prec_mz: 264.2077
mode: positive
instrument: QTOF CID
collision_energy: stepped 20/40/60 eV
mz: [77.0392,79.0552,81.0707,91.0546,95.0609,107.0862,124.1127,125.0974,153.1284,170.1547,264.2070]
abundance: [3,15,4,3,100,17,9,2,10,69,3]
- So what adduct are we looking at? [M+H]+
- What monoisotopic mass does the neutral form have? 263.1998
- Parent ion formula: C15H26N3O+
- Which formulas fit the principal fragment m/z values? 170.1547 C10H20NO+, 153.1284 C10H17O+, 124.1127 C8H14N+, 107.0862 C8H11+, 95.0609 C5H7N2+, 81.0707 C6H9+, 79.0552 C6H7+
- Write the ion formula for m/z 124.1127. C8H14N+
- What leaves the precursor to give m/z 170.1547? C5H6N2
- Empirical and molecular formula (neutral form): C15H25N3O
- In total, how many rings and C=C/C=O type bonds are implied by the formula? 5
- Substructures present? secondary amine, pyrazole
- Tentative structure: n1[nH]cc(CNC2CC(OCC)C23CCCC3)c1C
- Name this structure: 3-ethoxy-N-[(3-methyl-1H-pyrazol-4-yl)methyl]spiro[3.4]octan-1-amine
